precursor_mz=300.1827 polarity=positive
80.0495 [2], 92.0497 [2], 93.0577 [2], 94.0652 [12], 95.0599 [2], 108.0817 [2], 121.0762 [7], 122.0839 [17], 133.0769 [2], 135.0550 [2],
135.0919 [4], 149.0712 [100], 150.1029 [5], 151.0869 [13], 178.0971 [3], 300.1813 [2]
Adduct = [M+H]+
Candidate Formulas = C16H21N5O (+2.7 ppm), C12H26FNO6 (+3.4 ppm), C16H29NS2 (+4.3 ppm), C8H25N7O3S (+4.9 ppm), C13H25N5OS (-8.5 ppm); 15 CHNOPSFCl formulas within 10 ppm
Formula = C16H21N5O
Fragments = 151.0869 C8H11N2O+; 149.0712 C8H9N2O+; 122.0839 C7H10N2+; 121.0762 C7H9N2+; 94.0652 C6H8N+
Rdbe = 9
Groups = amide; pyridine; pyrrolidine; pyrazole
Smiles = CN(C)c1ccc(C(=O)N2CCCC2c2cnn(C)c2)cn1
Instrument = Bruker timsTOF Pro 2
Collision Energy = 40 eV
Ccs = 173.9
